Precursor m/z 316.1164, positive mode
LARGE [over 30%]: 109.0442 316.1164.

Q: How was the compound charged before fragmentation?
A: [M+H]+
Q: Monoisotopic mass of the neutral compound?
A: 315.1093
Q: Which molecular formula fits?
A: C18H18FNOS
Q: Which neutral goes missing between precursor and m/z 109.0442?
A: C11H13NOS
Q: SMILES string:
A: Fc1ccc(COc2ccccc2C(=S)N2CCCC2)cc1
Q: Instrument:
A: Orbitrap ID-X
Q: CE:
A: NCE 20%
